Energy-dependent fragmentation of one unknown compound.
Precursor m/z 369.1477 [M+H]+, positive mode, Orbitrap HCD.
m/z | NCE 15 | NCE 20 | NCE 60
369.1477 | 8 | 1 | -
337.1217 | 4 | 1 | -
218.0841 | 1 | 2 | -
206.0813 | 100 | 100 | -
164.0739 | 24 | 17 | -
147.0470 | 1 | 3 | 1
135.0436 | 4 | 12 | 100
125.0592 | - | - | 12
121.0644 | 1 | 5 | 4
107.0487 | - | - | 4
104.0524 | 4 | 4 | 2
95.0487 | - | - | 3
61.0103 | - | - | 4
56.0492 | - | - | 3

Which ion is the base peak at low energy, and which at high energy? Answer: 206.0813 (C11H12NO3+) and 135.0436 (C8H7O2+), respectively.
- Key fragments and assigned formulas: 206.0813 C11H12NO3+, 164.0739 C6H14NO2S+, 135.0436 C8H7O2+
- Proposed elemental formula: C17H24N2O5S
- Compound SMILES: COC(=O)C(CCSC)NC(=O)CCNC(=O)c1cccc(OC)c1
